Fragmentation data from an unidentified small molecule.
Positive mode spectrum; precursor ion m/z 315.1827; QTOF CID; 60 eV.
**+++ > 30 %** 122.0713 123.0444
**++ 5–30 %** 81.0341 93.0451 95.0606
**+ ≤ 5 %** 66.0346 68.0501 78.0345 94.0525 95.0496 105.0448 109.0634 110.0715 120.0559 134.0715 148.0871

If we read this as [M+H]+, the neutral should be 315.1827 - 1.0073 = 314.1754 Da.
Formula: C17H22N4O2, +3.7 ppm, RDBE 9 (one of 26 candidates at 10 ppm).
Annotated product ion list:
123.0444 C7H7O2+, loss of C10H16N4
122.0713 C6H8N3+, loss of C11H15NO2
95.0606 C5H7N2+, loss of C12H16N2O2
95.0496 C6H7O+, loss of C11H16N4O
93.0451 C5H5N2+, loss of C12H18N2O2
81.0341 C5H5O+, loss of C12H18N4O
78.0345 C5H4N+, loss of C12H19N3O2
Possible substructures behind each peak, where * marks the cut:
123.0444 *C(=O)c1cc(C)oc1C
95.0606 *c1ncncc1C
95.0496 *c1cc(C)oc1C
93.0451 *c1ncncc1C
Best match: 2,5-dimethyl-N-[1-(5-methylpyrimidin-4-yl)piperidin-4-yl]furan-3-carboxamide (C17H22N4O2), SMILES N1(c2ncncc2C)CCC(NC(=O)c2cc(C)oc2C)CC1
